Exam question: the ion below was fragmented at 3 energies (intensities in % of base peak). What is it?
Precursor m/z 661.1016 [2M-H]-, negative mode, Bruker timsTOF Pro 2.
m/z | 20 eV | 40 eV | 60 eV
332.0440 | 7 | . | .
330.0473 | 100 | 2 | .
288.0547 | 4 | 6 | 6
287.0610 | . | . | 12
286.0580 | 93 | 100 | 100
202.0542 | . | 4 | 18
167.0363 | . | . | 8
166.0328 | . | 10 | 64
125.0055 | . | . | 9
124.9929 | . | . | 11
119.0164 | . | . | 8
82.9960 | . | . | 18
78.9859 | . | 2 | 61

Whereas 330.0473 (C13H16NO5S2-) is the most intense fragment under gentle conditions, 286.0580 (C12H16NO3S2-) prevails under harsh ones.
1. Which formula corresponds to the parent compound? C13H17NO5S2
2. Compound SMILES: CC(CS(C)(=O)=O)N(C(=O)c1ccc(C(=O)O)s1)C1CC1
